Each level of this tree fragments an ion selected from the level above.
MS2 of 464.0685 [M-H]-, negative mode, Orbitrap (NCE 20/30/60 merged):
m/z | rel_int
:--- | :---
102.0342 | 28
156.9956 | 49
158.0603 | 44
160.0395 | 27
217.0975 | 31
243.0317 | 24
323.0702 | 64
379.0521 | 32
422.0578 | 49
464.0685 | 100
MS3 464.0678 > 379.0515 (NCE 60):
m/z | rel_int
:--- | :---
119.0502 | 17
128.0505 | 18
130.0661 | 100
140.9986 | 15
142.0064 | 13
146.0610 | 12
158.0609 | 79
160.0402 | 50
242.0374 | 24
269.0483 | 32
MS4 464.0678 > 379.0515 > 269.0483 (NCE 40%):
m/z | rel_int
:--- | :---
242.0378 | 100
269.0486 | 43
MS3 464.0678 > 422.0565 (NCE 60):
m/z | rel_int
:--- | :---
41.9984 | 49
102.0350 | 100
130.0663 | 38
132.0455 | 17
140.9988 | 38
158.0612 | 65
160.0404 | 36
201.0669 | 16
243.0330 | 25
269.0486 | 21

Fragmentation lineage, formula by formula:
C20H19ClN3O6S- -(C3H3NO2)-> C17H16ClN2O4S-
C20H19ClN3O6S- -(C2H2O)-> C18H17ClN3O5S-
Candidate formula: C20H20ClN3O6S. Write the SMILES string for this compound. COc1ccc(Cl)cc1NS(=O)(=O)c1cc(-c2c(C)noc2NC(C)=O)ccc1OC. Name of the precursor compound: N-(4-{3-[(5-CHLORO-2-METHOXYPHENYL)SULFAMOYL]-4-METHOXYPHENYL}-3-METHYL-1,2-OXAZOL-5-YL)ACETAMIDE.
